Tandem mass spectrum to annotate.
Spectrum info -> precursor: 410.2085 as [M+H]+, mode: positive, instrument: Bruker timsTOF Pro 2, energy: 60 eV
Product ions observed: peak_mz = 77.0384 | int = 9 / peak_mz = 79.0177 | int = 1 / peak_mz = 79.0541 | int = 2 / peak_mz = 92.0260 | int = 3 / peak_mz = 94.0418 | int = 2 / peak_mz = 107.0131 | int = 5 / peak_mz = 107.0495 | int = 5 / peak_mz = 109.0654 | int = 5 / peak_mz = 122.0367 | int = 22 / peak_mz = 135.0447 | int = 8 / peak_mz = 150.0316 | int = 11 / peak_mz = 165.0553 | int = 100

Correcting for [M+H]+, the parent compound comes out at 410.2085 - 1.0073 = 409.2012 Da.
Of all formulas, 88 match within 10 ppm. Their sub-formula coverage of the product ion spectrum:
C20H28FN3O5 -0.2 ppm, 100%
C16H27N9O2S +0.9 ppm, 100%
C23H27N3O4 +2.6 ppm, 100%
Tied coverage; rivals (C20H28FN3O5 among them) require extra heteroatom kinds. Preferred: C23H27N3O4, +2.6 ppm, RDBE 12.
Assigned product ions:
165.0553 C9H9O3+, loss of C14H19N3O
135.0447 C8H7O2+, loss of C15H21N3O2; methylenedioxybenzyl or methoxybenzoyl
109.0654 C7H9O+, loss of C16H19N3O3
107.0495 C7H7O+, loss of C16H21N3O3
77.0384 C6H5+, loss of C17H23N3O4; phenyl
Putative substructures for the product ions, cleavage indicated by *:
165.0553 *C(=O)c1ccc(OC)cc1OC
135.0447 *c1ccc(OC)cc1OC
77.0384 *c1ccccc1*
Formula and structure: C23H27N3O4; COc1ccc(C(=O)N2CCN(C3CCc4ccccc4NC3=O)CC2)c(OC)c1
